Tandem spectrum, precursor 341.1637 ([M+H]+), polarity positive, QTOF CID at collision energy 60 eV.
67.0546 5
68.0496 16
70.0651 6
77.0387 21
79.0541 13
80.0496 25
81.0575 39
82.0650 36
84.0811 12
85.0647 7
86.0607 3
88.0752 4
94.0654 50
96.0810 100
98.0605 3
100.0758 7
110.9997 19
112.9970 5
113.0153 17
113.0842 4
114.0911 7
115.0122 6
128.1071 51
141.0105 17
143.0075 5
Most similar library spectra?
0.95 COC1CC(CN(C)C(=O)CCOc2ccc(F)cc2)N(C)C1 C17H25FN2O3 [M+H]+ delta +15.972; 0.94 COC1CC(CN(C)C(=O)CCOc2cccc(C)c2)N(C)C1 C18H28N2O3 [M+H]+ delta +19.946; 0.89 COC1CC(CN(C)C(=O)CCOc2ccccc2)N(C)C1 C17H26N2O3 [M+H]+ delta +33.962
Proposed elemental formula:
C17H25ClN2O3
Propose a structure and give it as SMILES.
COC1CC(CN(C)C(=O)CCOc2ccccc2Cl)N(C)C1
